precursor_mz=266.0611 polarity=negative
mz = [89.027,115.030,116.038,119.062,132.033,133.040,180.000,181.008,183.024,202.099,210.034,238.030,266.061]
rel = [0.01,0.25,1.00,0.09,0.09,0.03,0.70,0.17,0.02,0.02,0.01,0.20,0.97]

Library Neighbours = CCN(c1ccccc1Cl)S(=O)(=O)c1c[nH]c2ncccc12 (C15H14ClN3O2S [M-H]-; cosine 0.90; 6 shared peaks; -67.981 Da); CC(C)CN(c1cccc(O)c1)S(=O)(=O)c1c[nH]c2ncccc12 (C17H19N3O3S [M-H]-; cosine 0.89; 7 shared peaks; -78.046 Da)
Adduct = [M-H]-
Formula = C11H13N3O3S
Rdbe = 7
Smiles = Cc1ncc(S(=O)(=O)N2CCC(O)C2)cc1C#N
Instrument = Bruker timsTOF Pro 2
Collision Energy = 20/40/60 eV combined
